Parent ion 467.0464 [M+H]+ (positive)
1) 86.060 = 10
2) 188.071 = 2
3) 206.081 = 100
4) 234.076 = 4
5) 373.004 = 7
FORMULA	C19H19IN2O4
FRAGMENTS	373.004 C13H14IN2O3+, 206.081 C11H12NO3+, 86.060 C4H8NO+
GROUPS	amide; alcohol; carbamate; benzene ring; pyrrolidine
NAME	phenyl 4-hydroxy-2-[(4-iodo-2-methylphenyl)carbamoyl]pyrrolidine-1-carboxylate
SMILES	Cc1cc(I)ccc1NC(=O)C1CC(O)CN1C(=O)Oc1ccccc1
INSTRUMENT	Orbitrap ID-X
COLLISION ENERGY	NCE 20%
